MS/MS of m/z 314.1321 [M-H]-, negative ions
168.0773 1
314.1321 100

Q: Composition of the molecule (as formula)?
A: C14H19F2N3O3
Q: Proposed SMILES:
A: O=C1NC(=O)C2(CCCN(C(=O)C3CCC(F)(F)CC3)C2)N1
Q: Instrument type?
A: Orbitrap ID-X
Q: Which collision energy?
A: NCE 20
